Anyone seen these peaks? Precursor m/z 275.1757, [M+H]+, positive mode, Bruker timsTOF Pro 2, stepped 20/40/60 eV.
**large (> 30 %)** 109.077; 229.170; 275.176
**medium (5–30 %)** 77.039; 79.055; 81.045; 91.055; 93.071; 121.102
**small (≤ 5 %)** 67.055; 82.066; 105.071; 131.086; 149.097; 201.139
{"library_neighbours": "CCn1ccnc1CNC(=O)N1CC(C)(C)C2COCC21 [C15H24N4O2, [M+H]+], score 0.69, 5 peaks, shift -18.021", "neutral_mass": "274.1681", "formula": "C16H22N2O2", "smiles": "O=C(O)C1(n2cc(C3CC3)cn2)CCCC2(CCC2)C1"}
